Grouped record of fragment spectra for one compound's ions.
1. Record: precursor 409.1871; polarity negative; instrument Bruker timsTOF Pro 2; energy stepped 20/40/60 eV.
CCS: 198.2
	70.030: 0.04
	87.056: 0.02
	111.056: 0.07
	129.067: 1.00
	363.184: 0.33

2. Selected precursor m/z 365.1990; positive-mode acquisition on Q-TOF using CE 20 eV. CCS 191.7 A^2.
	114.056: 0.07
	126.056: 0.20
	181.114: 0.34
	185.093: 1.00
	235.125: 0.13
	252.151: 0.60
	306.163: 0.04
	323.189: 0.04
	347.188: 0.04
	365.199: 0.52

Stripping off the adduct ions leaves 364.1889 from 409.1871 as [M+HCOO]-; 364.1917 from 365.1990 as [M+H]+.
Suggest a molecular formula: C18H25FN4O3. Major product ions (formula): from the [M+HCOO]- precursor, 363.184 C18H24FN4O3-, 129.067 C5H9N2O2-, 111.056 C5H7N2O-, 70.030 C3H4NO-. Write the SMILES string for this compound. CC(=O)NCCC(=O)NCCC(=O)N1CCN(c2ccc(F)cc2)CC1. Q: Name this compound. 3-acetamido-N-{3-[4-(4-fluorophenyl)piperazin-1-yl]-3-oxopropyl}propanamide.
